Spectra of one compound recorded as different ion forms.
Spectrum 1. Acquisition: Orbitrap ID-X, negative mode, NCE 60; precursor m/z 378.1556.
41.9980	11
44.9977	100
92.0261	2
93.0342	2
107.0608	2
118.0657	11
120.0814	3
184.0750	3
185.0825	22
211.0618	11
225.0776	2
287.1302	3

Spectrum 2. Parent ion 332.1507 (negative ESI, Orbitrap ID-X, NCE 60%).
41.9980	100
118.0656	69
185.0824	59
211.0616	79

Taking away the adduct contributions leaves 333.1574 from 378.1556 as [M+HCOO]-, 333.1580 from 332.1507 as [M-H]-.
1. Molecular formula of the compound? C19H19N5O
2. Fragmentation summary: from the [M-H]- precursor, 211.0616 C11H7N4O-; 185.0824 C10H9N4-; 118.0656 C8H8N-; 41.9980 CNO-
3. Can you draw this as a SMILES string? Cc1cncc(CCC(=O)Nc2ccc(Nc3ncccn3)cc2)c1
